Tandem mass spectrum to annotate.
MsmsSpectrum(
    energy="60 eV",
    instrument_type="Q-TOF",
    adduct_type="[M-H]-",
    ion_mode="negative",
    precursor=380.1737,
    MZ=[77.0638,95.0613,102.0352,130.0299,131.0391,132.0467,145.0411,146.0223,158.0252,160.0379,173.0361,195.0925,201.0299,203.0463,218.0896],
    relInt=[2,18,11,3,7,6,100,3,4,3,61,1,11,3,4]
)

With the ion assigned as [M-H]-, the free molecule has mass 380.1737 + 1.0073 = 381.1810.
Within 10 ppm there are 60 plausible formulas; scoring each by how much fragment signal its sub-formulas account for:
C17H24FN5O4 -0.7 ppm, 100%
C20H23N5O3 +2.3 ppm, 98%
C15H24ClN9O +4.6 ppm, 99%
C14H24N9O2P +5.0 ppm, 99%
Candidate C20H23N5O3 preferred (+2.3 ppm, RDBE 12); candidates such as C17H24FN5O4 achieve the same coverage only with more heteroatom kinds.
Fragment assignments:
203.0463 C10H7N2O3-, loss of C10H15N3
201.0299 C10H5N2O3-, loss of C10H17N3
173.0361 C9H5N2O2-, loss of C11H17N3O
158.0252 C9H4NO2-, loss of C11H18N4O
145.0411 C8H5N2O-, loss of C12H17N3O2
102.0352 C7H4N-, loss of C13H18N4O3
95.0613 C5H7N2-, loss of C15H15N3O3
The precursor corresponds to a C20H23N5O3 species with structure c1cnc(CC)n1CC1CCCN1C(=O)Cn1c(=O)[nH]c(=O)c2ccccc21.
